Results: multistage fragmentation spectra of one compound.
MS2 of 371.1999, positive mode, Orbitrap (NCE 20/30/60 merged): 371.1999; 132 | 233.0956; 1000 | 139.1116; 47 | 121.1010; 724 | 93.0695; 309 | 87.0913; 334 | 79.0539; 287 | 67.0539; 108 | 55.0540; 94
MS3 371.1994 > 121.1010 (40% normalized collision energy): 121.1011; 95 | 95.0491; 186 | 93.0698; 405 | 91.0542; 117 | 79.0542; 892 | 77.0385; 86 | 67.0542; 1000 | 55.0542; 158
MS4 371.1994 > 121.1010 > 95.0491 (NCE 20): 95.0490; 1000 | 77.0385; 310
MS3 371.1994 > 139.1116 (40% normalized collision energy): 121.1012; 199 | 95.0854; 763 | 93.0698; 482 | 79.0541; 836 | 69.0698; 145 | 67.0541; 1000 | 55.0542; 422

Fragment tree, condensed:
C18H31N2O4S+ -(C9H18N2O4S)-> C9H13+
C18H31N2O4S+ -(C9H16N2O3S)-> C9H15O+
{"adduct": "[M+H]+", "formula": "C18H30N2O4S", "smiles": "O=C(CCC1CCCCC1)N1CCN(C(=O)C2CCS(=O)(=O)C2)CC1"}
